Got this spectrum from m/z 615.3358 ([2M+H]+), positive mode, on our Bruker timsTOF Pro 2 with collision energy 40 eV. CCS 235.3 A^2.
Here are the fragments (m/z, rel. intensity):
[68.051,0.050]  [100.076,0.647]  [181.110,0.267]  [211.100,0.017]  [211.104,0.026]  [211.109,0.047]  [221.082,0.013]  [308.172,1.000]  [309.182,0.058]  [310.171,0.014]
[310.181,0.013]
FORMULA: C14H21N5O3
PRECURSOR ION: C28H43N10O6+
GROUPS: amide, lactam, methoxy, secondary amine, piperazine, pyrrolidine, pyrazole
SMILES: COC1CNC(C(=O)N2CCN(c3cnn(C)c3)C(=O)C2)C1
NAME: 4-[(2S,4S)-4-methoxypyrrolidine-2-carbonyl]-1-(1-methyl-1H-pyrazol-4-yl)piperazin-2-one
